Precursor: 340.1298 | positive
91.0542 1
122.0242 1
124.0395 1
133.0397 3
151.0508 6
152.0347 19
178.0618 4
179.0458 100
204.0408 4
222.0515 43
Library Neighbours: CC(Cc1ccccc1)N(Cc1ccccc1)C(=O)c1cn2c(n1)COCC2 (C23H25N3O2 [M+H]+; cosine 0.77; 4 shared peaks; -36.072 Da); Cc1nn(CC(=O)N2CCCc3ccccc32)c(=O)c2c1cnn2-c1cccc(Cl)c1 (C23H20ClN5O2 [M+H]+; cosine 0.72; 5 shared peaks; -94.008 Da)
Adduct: [M+H]+
Formula: C18H17N3O4
Smiles: CCC(OC(=O)c1cnc2c(c1)c(=O)[nH]c(=O)n2C)c1ccccc1
Instrument: Bruker timsTOF Pro 2
Collision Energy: 40 eV
Ccs: 187.6
